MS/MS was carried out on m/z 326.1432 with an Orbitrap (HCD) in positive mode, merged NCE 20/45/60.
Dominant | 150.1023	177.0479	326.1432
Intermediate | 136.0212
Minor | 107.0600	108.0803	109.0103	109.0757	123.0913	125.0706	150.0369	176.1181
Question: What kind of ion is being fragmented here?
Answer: [M+H]+
Question: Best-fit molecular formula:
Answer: C17H19N5S
Question: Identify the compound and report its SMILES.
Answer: Cc1cc(C)nc(N2CCN(c3nsc4ccccc34)CC2)n1
